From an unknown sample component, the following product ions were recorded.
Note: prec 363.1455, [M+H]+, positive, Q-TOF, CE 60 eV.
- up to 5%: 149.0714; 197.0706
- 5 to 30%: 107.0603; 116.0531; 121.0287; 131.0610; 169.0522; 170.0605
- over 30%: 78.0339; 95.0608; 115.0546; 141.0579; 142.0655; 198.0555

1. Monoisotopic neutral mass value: 362.1379
2. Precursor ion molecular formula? C20H19N4O3+
3. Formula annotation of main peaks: 198.0555 C12H8NO2+, 142.0655 C10H8N+, 141.0579 C10H7N+, 95.0608 C5H7N2+, 78.0339 C5H4N+
4. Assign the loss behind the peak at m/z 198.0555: C8H11N3O
5. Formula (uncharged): C20H18N4O3
6. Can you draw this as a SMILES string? O=C(CCNC(=O)c1ccc(Oc2cccnc2)cc1)Nc1ccccn1
